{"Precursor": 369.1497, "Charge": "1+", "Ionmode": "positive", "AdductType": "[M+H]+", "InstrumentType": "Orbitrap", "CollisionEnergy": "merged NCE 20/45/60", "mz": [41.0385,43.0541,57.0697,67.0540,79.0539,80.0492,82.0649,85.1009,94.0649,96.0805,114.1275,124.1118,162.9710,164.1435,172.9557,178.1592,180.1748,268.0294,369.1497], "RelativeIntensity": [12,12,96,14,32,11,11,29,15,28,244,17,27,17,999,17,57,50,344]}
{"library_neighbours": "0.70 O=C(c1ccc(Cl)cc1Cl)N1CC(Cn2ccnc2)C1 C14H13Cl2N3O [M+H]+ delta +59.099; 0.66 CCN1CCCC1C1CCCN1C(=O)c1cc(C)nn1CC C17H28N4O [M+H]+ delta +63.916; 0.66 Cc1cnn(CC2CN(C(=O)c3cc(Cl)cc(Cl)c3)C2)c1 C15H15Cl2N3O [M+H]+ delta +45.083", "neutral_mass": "368.1422", "formula": "C19H26Cl2N2O", "fragments": "268.0294 C13H12Cl2NO+, 180.1748 C12H22N+, 172.9557 C7H3Cl2O+, 114.1275 C7H16N+, 57.0697 C4H9+", "class": "Benzene and substituted derivatives / Benzoic acids and derivatives", "smiles": "CC(C)(C)CCN1CC2C(CNC(=O)c3cc(Cl)cc(Cl)c3)C2C1"}
